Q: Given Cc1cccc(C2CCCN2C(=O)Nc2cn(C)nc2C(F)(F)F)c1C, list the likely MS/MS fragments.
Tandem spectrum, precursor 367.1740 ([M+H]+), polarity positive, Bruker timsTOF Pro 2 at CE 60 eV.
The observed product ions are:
(70.0650, 76%) C4H8N+, (91.0542, 30%) C7H7+, (105.0700, 38%) C8H9+, (119.0857, 41%) C9H11+,
(129.0700, 100%) C10H9+, (131.0853, 28%) C10H11+, (144.0938, 54%), (172.0321, 55%) C6H4F2N3O+
CCS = 181.5
